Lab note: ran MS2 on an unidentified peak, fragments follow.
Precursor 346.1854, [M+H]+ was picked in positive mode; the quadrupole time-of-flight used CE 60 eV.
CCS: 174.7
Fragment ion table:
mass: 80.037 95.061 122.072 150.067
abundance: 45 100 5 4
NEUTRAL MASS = 345.1776
FRAGMENTS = 150.067 C7H8N3O+; 122.072 C6H8N3+; 80.037 C4H4N2+
FORMULA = C15H22F3N5O
RDBE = 6
SMILES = CC1CN(CC(F)(F)F)CCN(C(=O)c2cnc(N(C)C)cn2)C1
